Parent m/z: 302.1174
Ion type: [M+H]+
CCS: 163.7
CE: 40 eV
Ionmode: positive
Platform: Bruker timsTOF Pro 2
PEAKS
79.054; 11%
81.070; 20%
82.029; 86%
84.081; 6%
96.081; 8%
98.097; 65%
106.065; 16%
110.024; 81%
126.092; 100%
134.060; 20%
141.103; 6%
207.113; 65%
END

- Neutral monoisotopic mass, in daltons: 301.1096
- Base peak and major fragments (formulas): 126.092 C7H12NO+, 110.024 C5H4NO2+, 82.029 C4H4NO+
- Which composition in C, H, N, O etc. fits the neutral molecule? C12H19N3O4S
- Elucidated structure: Cc1cc(C(=O)N2CCCCC2CNS(C)(=O)=O)on1
